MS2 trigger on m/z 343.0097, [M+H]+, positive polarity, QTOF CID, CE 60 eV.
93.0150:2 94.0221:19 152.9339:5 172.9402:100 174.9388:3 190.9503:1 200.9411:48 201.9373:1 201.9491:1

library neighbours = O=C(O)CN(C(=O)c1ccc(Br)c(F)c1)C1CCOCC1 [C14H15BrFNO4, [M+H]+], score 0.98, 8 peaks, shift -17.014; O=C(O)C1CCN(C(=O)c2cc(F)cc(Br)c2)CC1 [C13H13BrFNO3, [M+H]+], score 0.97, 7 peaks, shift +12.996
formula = C13H12BrFN2O3
precursor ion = C13H13BrFN2O3+
fragments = 172.9402 C6H3BrF+, 152.9339 C6H2Br+, 94.0221 C6H3F+
smiles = O=C(NCCN1C(=O)CCC1=O)c1ccc(Br)c(F)c1
name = 4-bromo-N-[2-(2,5-dioxopyrrolidin-1-yl)ethyl]-3-fluorobenzamide
